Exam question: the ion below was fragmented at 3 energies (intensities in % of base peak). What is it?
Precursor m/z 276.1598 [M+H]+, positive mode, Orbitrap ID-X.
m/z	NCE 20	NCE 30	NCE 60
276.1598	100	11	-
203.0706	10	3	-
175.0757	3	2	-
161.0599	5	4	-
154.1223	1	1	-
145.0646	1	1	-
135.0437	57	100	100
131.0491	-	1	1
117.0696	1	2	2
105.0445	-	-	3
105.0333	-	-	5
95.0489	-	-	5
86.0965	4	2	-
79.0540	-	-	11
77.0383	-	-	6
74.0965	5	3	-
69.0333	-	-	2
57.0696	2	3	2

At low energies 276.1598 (C16H22NO3+) dominates the spectrum; 135.0437 (C8H7O2+) does so at high energies.
1. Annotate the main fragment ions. 203.0706 C12H11O3+, 135.0437 C8H7O2+, 79.0540 C6H7+
2. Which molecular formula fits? C16H21NO3
3. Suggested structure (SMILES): CC(C)CNC(=O)CCC=Cc1ccc2c(c1)OCO2
